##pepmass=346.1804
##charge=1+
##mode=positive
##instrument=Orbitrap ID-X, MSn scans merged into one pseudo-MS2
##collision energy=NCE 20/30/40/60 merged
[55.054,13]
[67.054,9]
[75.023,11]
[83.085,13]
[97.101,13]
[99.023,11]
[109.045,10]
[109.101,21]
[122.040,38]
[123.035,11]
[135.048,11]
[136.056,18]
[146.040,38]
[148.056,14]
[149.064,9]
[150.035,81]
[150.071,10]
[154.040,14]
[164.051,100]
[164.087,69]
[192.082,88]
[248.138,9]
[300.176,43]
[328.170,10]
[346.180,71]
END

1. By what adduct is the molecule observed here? [M+H]+
2. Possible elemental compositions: C15H27N3O4S (+2.6 ppm), C20H24FNO3 (-2.6 ppm), C11H27N3O9 (-4.7 ppm); 22 CHNOPSFCl formulas within 5 ppm
3. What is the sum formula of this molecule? C20H24FNO3
4. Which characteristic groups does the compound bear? lactone; amide; benzene ring; aryl fluoride
5. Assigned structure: CC1CCc2cc(F)ccc2N1C(=O)C12CCC(C)(C(=O)O1)C2(C)C
